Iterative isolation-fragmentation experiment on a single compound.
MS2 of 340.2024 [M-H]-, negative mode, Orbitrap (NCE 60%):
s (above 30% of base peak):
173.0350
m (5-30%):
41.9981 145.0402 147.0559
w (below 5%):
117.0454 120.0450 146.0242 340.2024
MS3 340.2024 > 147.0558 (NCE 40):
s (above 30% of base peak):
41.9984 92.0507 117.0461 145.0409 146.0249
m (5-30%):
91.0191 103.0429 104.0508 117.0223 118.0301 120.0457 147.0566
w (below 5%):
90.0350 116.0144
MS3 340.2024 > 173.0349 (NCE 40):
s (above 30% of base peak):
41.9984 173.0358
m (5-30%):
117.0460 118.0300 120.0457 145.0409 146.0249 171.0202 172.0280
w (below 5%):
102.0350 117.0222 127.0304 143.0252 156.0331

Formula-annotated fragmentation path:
C20H26N3O2- -(C12H19NO)-> C8H7N2O-
C20H26N3O2- -(C11H21N)-> C9H5N2O2-
formula: C20H27N3O2
smiles: O=C1NCc2c(NC(=O)N3CCCC4(CCCCC4)CC3)cccc21
